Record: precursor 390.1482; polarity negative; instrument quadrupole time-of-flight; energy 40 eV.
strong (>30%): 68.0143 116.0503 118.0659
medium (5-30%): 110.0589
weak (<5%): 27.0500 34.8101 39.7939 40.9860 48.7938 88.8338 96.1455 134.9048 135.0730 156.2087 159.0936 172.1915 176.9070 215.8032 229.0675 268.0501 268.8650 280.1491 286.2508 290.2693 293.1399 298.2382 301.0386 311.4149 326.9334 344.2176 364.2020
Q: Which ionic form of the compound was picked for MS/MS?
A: [M+HCOO]-
Q: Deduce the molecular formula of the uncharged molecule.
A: C18H20FN3O3
Q: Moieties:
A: amide; benzene ring; piperidine; aryl fluoride
Q: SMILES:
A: C(Cc1ccccc1F)NC(=O)C1CCN(C(=O)c2ccon2)CC1
